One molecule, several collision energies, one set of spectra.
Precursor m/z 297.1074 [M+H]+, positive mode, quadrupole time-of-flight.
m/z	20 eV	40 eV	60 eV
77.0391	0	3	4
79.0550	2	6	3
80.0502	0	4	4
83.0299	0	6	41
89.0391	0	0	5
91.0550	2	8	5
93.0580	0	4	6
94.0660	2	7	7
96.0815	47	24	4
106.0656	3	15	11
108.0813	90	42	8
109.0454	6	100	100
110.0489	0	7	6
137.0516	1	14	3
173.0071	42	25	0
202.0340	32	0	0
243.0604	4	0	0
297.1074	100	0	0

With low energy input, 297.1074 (C14H18FN2O2S+) is the prominent product ion; with high energy input, 109.0454 (C7H6F+) is.
{"formula": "C14H17FN2O2S", "smiles": "Cc1ccc(S(=O)(=O)N(CCC#N)CC2CC2)cc1F"}
